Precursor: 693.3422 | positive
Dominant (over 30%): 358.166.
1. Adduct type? [2M+Na]+
2. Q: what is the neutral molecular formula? C16H22FN5O2
3. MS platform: Bruker timsTOF Pro 2
4. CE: 20 eV
5. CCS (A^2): 252.8
